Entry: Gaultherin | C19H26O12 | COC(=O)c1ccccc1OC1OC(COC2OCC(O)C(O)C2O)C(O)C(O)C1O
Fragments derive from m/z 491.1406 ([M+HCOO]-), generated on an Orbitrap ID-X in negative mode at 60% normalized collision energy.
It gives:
ProductMz & rel. int. & annotation \\
44.9978 & 14 & CHO2- \\
59.0135 & 61 & C2H3O2- \\
71.0135 & 45 & C3H3O2- \\
85.0292 & 9 & C4H5O2- \\
89.0241 & 14 & C3H5O3- \\
93.0344 & 10 & C6H5O- \\
121.0294 & 14 & C7H5O2- \\
151.0400 & 100 & C8H7O3- \\
